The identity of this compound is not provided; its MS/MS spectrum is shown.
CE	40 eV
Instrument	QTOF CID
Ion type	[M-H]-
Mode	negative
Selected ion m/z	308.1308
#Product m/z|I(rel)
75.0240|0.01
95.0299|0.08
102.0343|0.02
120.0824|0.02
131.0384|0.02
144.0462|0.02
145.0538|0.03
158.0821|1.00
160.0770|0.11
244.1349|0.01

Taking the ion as [M-H]-, the neutral mass is 308.1308 + 1.0073 = 309.1381 Da.
Accurate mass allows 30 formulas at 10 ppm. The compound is C16H20FNO4 (+1.4 ppm, 7 rings plus double bonds).
So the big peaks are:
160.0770 C10H10NO-, loss of C6H9FO3
158.0821 C7H12NO3-, loss of C9H7FO
145.0538 C9H7NO-, loss of C7H12FO3
95.0299 C6H4F-, loss of C10H15NO4
Confirmed: O=C(O)CN(C(=O)C(C)c1ccccc1F)C1CCOCC1 (C16H20FNO4).
